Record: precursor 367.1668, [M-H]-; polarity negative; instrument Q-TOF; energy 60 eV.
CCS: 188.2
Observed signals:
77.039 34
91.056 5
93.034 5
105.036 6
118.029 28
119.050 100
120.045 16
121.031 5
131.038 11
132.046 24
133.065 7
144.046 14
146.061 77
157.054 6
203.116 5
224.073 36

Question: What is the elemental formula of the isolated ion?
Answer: C21H23N2O4-
Question: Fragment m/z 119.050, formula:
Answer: C8H7O-
Question: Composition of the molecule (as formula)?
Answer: C21H24N2O4
Question: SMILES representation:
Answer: COc1ccc(CN2CCCN(C(=O)c3cccc(C(=O)O)c3)CC2)cc1
